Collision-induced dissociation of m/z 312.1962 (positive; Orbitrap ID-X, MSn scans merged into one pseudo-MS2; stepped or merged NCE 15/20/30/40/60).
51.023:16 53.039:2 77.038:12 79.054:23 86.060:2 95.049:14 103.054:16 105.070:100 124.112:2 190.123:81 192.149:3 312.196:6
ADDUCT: [M+H]+
NEUTRAL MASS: 311.1885
FORMULA: C20H25NO2
GROUPS: amide; benzene ring
SMILES: C(COc1ccc(C)cc1C)CC(=O)NCCc1ccccc1
